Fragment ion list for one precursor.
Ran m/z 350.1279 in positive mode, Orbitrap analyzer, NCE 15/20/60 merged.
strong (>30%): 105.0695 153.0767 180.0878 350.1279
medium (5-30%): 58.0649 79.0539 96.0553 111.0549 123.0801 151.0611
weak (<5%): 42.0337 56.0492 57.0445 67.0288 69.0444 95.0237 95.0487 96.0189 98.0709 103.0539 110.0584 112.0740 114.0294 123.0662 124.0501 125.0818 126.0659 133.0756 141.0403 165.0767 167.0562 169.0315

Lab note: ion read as [M+H]+, so M = 350.1279 - 1.0073 = 349.1206 Da.
Elemental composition C15H19N5O3S (-0.7 ppm, RDBE 9), picked from 39 formulas within 5 ppm.
Candidate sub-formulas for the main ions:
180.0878 C7H10N5O+, loss of C8H10O2S
153.0767 C6H9N4O+, loss of C9H11NO2S
151.0611 C6H7N4O+, loss of C9H13NO2S
105.0695 C8H9+, loss of C7H11N5O3S
103.0539 C8H7+, loss of C7H13N5O3S
96.0553 C4H6N3+, loss of C11H14N2O3S
58.0649 C3H8N+, loss of C12H12N4O3S
Proposed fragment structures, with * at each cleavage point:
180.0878 *NCc1nnc2n1CCN(C)C2=O
153.0767 *c1nnc2n1CCN(C)C2=O
151.0611 *c1nnc2n1CCN(C)C2=O
105.0695 *c1ccc(C)cc1C
These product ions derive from Cc1ccc(S(=O)(=O)NCc2nnc3n2CCN(C)C3=O)c(C)c1, molecular formula C15H19N5O3S.
